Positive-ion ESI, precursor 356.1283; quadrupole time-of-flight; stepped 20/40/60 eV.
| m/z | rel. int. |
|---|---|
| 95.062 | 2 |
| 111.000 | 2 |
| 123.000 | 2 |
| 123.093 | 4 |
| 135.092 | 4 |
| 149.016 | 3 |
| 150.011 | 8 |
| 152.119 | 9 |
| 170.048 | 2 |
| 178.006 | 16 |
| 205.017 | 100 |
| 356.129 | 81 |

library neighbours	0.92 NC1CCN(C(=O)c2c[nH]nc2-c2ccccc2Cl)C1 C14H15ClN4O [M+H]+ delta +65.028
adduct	[M+H]+
neutral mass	355.1200
formula	C18H18ClN5O
name	4-{1-[3-(2-chlorophenyl)-1H-pyrazole-4-carbonyl]pyrrolidin-3-yl}-1-methyl-1H-pyrazole
smiles	Cn1cc(C2CCN(C(=O)c3c[nH]nc3-c3ccccc3Cl)C2)cn1
